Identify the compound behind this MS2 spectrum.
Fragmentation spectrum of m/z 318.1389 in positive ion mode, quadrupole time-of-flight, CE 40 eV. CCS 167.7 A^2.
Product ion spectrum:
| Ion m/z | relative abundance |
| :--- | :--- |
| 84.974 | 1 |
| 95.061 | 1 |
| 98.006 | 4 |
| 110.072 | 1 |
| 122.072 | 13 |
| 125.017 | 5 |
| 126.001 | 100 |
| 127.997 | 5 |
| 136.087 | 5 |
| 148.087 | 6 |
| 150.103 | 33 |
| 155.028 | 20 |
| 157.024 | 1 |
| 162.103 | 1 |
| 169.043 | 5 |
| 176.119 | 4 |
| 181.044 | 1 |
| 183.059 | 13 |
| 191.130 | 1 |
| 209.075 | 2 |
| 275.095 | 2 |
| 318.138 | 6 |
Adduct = [M+H]+
Neutral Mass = 317.1310
Fragments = 183.059 C8H11N2OS+, 155.028 C6H7N2OS+, 150.103 C8H12N3+, 126.001 C5H4NOS+, 122.072 C6H8N3+
Formula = C15H19N5OS
Rdbe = 9
Groups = amide; aniline nitrogen; thiazole
Smiles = Cc1ccc(N2CCCN(C(=O)c3csc(C)n3)CC2)nn1
